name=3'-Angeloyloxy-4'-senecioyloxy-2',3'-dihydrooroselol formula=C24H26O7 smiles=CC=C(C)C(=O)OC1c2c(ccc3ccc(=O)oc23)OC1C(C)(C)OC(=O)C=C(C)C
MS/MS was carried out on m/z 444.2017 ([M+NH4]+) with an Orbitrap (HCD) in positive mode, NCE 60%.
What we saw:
dominant: 199.040 199.076 [C13H11O2+] 227.071 [C14H11O3+]
intermediate: 128.062 143.086 153.070 159.044 [C10H7O2+] 171.045 [C11H7O2+] 171.081 [C12H11O+] 184.053 [C12H8O2+]
minor: 83.049 [C5H7O+] 115.054 [C9H7+] 129.070 155.086 181.065 [C13H9O+] 185.060 [C12H9O2+] 212.048
